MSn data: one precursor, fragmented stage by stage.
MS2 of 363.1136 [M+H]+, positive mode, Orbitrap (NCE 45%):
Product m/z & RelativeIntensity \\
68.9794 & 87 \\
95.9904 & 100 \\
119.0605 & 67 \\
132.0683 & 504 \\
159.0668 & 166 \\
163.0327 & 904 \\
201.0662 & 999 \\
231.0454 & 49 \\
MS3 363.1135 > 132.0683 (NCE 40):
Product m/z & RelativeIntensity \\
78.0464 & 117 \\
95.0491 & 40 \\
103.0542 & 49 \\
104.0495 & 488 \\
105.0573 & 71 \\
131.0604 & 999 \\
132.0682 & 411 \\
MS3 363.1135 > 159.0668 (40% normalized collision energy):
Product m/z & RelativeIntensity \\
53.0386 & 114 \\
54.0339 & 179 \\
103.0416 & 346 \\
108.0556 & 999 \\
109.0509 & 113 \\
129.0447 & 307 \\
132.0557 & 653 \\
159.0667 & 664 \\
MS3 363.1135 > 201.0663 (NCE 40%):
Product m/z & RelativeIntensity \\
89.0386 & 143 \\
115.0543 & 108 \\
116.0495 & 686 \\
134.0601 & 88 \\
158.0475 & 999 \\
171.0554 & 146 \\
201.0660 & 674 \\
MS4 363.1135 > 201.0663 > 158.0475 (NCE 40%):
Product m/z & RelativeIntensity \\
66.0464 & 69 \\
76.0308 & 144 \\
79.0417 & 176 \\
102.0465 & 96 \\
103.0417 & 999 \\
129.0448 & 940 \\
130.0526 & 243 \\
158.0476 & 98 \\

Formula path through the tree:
C17H15N8S+ -(C9H7N6S)-> C8H8N2+
Q: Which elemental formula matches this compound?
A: C17H14N8S
Q: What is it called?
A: c-Met inhibitor 1
Q: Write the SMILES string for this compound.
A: c1cc(Sc2nnc3ccc(-c4cnn(C)c4)nn23)cc2cn(C)nc12
